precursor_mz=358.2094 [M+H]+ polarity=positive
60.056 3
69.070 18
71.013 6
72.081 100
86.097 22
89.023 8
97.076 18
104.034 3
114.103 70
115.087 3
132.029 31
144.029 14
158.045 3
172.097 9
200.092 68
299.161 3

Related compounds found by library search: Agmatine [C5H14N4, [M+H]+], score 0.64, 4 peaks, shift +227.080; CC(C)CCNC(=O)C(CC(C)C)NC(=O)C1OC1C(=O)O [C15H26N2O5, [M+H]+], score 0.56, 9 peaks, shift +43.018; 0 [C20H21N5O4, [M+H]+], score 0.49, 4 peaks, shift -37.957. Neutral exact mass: 357.2012. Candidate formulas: C16H31N5S2 (+0.1 ppm), C15H33ClFN3OS (+1.2 ppm), C15H27N5O5 (+2.5 ppm), C14H32ClN3O5 (-2.6 ppm); 17 CHNOPSFCl formulas within 5 ppm. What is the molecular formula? C15H27N5O5. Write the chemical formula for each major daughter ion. 200.092 C9H14NO4+; 144.029 C5H6NO4+; 132.029 C4H6NO4+; 114.103 C5H12N3+; 97.076 C5H9N2+; 86.097 C5H12N+; 72.081 C4H10N+; 69.070 C5H9+. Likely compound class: Epoxides / Oxirane carboxylic acids and derivatives. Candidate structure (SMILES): CC(C)CC(NC(=O)C1OC1C(=O)O)C(=O)NCCCCN=C(N)N. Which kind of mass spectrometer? Orbitrap ID-X. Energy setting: 45% (normalized).
